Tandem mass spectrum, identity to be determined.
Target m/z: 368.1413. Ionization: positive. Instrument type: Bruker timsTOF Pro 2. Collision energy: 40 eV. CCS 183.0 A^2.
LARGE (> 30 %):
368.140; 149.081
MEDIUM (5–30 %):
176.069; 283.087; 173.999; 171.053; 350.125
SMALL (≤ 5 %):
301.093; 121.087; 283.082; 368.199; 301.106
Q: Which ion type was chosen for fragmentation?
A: [M+Na]+
Q: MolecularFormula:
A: C18H23N3O2S
Q: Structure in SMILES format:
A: CC(CC#N)Sc1ccccc1NC(=O)CN1CCCCCC1=O
